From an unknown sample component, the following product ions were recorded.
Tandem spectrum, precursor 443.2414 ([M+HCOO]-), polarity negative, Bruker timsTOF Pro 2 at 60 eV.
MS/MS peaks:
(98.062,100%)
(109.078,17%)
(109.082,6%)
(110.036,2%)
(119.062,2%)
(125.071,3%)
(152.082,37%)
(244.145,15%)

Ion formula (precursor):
C22H31N6O4-
Precursor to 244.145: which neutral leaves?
C8H13N3O3
Deduce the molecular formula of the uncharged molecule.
C21H30N6O2
RDB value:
10
Proposed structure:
CC(C)n1cc(C(=O)N2CC(CNC(=O)C3(C)CC3)C(c3cncn3C)C2)cn1
